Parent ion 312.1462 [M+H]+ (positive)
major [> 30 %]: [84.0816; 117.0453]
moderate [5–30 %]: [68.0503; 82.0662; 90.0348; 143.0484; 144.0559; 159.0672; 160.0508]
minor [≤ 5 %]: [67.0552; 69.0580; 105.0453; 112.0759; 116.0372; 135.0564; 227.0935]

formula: C16H17N5O2
fragments: 159.0672 C8H7N4+, 117.0453 C7H5N2+, 84.0816 C5H10N+
smiles: CC(=O)N1CCC(C)(c2nc(-c3nccc4[nH]ccc34)no2)C1
instrument: Bruker timsTOF Pro 2
collision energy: 60 eV
ccs: 168.8
